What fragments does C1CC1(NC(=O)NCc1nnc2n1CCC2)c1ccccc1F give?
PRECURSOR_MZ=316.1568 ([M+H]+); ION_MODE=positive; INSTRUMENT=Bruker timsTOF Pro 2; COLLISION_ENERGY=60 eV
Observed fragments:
- intense [over 30%]: 110.0721, 122.0721
- moderate [5 to 30%]: 68.0499, 82.0404, 93.0579, 109.0456, 115.0551, 133.0454, 165.0778
- faint [up to 5%]: 67.0546, 135.0608, 139.0983
